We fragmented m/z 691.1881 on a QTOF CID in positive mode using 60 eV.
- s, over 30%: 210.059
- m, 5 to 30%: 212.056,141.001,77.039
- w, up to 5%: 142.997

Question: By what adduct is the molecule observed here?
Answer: [2M+H]+
Question: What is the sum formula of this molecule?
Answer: C15H15N5O3S
Question: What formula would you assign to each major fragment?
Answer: 141.001 C6H5O2S+; 77.039 C6H5+
Question: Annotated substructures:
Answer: sulfonamide, benzene ring, pyrrolidine, pyrazole
Question: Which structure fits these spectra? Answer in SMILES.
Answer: o1nc(-c2cc[nH]n2)nc1C1CCCN1S(=O)(=O)c1ccccc1
